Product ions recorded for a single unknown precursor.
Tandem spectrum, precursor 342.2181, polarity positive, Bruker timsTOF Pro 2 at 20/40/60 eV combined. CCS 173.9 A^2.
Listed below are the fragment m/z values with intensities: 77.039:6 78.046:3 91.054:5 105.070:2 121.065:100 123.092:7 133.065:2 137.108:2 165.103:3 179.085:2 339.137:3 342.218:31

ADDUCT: [M+H]+
FORMULA: C20H27N3O2
SMILES: COc1ccc(CN(C(=O)CCc2c(C)nn(C)c2C)C2CC2)cc1
